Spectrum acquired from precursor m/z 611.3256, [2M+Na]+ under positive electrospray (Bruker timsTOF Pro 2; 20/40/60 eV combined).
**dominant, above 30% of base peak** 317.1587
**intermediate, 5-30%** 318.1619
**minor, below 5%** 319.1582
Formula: C14H22N4O3
